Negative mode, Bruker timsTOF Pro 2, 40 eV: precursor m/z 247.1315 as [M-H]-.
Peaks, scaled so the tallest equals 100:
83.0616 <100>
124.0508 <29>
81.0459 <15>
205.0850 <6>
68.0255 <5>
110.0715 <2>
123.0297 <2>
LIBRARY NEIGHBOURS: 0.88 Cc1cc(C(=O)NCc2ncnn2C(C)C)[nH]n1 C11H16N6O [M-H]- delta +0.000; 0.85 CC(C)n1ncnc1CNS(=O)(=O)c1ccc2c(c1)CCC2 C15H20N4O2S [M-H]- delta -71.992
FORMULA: C11H16N6O
PRECURSOR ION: C11H15N6O-
FRAGMENTS: 124.0508 C5H6N3O-; 83.0616 C4H7N2-; 81.0459 C4H5N2-
SMILES: CC(C)n1ncnc1CNC(=O)c1ccnn1C
